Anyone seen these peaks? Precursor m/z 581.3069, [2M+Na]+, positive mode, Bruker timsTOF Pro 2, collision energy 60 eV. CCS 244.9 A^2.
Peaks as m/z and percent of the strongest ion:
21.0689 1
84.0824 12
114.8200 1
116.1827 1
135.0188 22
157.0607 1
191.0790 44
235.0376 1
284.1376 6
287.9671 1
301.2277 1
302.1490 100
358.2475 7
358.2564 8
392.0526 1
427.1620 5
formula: C14H21N3O3
smiles: C(=O)(O)C1CCCCN1C(=O)c1cnn(C(C)(C)C)c1
name: (2R)-1-(1-tert-butyl-1H-pyrazole-4-carbonyl)piperidine-2-carboxylic acid
